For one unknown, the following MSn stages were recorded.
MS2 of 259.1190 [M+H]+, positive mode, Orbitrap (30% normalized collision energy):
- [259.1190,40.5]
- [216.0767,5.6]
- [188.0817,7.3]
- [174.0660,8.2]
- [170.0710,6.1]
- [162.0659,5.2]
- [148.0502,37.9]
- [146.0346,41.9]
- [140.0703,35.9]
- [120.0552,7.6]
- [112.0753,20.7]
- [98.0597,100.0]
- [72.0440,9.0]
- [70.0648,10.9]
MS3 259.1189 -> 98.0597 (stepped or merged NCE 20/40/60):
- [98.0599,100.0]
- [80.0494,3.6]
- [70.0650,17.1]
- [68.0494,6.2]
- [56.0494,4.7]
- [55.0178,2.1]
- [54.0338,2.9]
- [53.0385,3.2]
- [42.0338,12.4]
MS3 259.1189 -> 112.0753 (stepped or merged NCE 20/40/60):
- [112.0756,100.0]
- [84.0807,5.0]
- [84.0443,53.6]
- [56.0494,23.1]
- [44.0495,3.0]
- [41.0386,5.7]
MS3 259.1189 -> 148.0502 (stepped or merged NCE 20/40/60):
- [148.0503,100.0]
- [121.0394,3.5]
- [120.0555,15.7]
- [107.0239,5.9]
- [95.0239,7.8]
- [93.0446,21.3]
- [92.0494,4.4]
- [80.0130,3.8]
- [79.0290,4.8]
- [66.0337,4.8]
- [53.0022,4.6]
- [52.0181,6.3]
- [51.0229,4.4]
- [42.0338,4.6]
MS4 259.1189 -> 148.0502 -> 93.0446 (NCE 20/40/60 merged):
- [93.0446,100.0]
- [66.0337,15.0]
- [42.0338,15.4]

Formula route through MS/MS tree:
C13H15N4O2+ -(C8H7N3O)-> C5H8NO+
C13H15N4O2+ -(C7H5N3O)-> C6H10NO+
C13H15N4O2+ -(C6H9NO)-> C7H6N3O+ -(C2HNO)-> C5H5N2+
{"formula": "C13H14N4O2", "smiles": "O=C(c1cnn2ccncc12)N1CCOCC12CC2"}
